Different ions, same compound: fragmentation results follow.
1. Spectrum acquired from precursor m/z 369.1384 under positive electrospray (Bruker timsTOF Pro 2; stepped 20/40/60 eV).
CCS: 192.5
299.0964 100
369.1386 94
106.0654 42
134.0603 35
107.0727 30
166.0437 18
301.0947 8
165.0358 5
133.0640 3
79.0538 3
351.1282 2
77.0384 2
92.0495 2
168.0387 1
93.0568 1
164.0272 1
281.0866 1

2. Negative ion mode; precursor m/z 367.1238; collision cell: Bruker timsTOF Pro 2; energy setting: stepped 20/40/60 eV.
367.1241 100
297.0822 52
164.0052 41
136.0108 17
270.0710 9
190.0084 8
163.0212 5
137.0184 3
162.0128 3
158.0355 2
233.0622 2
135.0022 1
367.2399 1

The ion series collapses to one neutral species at 368.1311 from 369.1384 as [M+H]+; 368.1311 from 367.1238 as [M-H]-.
- Which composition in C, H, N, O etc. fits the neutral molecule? C19H20N4O2S
- Exercise: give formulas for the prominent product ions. from the [M-H]- precursor, 297.0822 C15H13N4OS-; 270.0710 C14H12N3OS-; 190.0084 C8H4N3OS-
- What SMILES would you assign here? CCCC(=O)Nc1nc2ccc(NC(=O)Cc3cnccc3C)cc2s1
